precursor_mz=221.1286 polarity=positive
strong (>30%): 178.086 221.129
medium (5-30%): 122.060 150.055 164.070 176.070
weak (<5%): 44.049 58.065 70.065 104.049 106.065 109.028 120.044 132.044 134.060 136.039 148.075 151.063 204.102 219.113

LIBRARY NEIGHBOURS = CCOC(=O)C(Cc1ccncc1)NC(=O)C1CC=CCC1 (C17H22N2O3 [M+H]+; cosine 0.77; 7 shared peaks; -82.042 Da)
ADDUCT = [M+H]+
FORMULA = C12H16N2O2
PRECURSOR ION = C12H17N2O2+
SMILES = c1cc2c(c(N3CCNCC3)c1)OCCO2
NAME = Eltoprazine
INSTRUMENT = Orbitrap ID-X
COLLISION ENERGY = NCE 45%
